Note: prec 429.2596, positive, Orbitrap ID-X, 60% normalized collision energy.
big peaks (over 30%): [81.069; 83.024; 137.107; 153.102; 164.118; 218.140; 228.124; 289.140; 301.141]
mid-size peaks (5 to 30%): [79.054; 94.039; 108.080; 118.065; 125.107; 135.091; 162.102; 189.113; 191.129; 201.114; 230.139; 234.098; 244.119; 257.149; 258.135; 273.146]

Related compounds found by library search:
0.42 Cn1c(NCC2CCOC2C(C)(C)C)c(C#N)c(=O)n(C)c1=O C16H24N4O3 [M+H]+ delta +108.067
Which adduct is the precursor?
[M+H]+
Formula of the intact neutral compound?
C22H32N6O3
What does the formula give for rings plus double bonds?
10
Which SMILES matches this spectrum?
CCc1cc(CC)n(-c2nc3c(c(=O)n(CC(=O)C(C)(C)C)c(=O)n3C)n2C(C)C)n1
